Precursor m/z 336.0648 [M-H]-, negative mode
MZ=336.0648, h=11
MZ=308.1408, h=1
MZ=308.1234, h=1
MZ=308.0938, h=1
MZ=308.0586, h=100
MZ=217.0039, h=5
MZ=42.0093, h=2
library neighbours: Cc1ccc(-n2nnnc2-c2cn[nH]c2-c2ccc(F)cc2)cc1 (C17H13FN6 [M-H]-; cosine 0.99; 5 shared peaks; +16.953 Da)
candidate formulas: C11H19ClF3NO3S (-1.6 ppm), C17H12ClN5O (-2.9 ppm), C14H15N3O5S (-3.5 ppm), C14H21ClFNOS2 (-4.9 ppm); 47 CHNOPSFCl formulas within 5 ppm
formula: C17H12ClN5O
groups: ketone, nitrile, benzene ring, aryl chloride
smiles: Cc1ccc(-n2nnnc2C(C#N)C(=O)c2cccc(Cl)c2)cc1
instrument: Orbitrap ID-X
collision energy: NCE 20
